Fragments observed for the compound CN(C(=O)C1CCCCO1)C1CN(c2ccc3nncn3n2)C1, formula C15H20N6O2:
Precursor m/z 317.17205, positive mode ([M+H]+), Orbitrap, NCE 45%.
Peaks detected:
SMALL PEAKS (0-5%)	113.07064 [C5H9N2O+]; 121.07572 [C7H9N2+]; 162.07728 [C7H8N5+]
MID-SIZE PEAKS (5-30%)	57.06957 [C4H9+]; 67.05387 [C5H7+]; 72.04401 [C3H6NO+]; 84.04400 [C4H6NO+]; 121.05055 [C5H5N4+]; 176.09306 [C8H10N5+]
BIG PEAKS (30-100%)	85.06442 [C5H9O+]; 148.06151 [C6H6N5+]; 174.07745 [C8H8N5+]
